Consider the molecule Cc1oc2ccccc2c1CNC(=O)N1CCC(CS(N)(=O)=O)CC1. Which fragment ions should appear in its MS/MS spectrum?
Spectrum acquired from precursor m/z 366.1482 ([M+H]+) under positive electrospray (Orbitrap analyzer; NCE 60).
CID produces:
(67.054,13) <C5H7+>
(79.054,31) <C6H7+>
(81.070,100) <C6H9+>
(82.065,100) <C5H8N+>
(95.049,25) <C6H7O+>
(106.065,20) <C7H8N+>
(124.075,32) <C7H10NO+>
(145.065,35) <C10H9O+>
